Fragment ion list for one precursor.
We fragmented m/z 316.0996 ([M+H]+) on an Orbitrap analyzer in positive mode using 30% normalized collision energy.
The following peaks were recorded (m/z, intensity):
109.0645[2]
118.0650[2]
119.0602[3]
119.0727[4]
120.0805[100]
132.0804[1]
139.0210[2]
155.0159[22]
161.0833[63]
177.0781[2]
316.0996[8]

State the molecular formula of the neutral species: C17H17NO3S. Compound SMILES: C(=O)(CS(=O)(=O)c1ccc(C)cc1)N1CCc2ccccc21. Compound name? 1-(2,3-dihydro-1H-indol-1-yl)-2-[(4-methylphenyl)sulfonyl]ethanone.
